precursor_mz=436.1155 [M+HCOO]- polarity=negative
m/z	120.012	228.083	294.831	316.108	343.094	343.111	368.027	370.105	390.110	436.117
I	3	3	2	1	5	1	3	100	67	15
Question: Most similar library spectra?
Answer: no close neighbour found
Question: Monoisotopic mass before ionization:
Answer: 391.1177
Question: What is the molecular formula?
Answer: C16H20F3N3O3S
Question: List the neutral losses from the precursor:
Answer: CH2O2 (formic acid from the adduct) to 390.110
Question: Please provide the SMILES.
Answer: C1CCN(C2CCN(C(=O)NCc3c(F)cc(F)cc3F)CC2)S1(=O)=O
Question: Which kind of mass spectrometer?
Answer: Bruker timsTOF Pro 2
Question: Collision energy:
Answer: 20 eV
Question: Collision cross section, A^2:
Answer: 191.7
